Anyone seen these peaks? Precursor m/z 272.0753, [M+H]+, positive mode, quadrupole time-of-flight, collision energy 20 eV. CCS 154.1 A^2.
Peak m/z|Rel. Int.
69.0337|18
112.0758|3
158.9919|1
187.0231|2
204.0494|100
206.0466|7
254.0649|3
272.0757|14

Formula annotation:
C12H14FNO3S
Determine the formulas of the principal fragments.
204.0494 C8H11FNO2S+; 112.0758 C6H10NO+; 69.0337 C4H5O+
functional_groups:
amide, sulfone, benzene ring, aryl fluoride
Inferred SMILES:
O=C(NCCS(=O)(=O)c1ccccc1F)C1CC1
